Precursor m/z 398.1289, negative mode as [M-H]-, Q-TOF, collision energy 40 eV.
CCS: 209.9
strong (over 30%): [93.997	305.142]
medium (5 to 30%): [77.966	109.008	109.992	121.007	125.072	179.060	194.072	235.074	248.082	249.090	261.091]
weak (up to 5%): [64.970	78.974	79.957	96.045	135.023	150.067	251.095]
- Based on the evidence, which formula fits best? C19H21N5O3S
- In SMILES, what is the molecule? CNS(=O)(=O)N1CCC(c2nc(-c3ccc(-c4ccccc4)nc3)no2)CC1
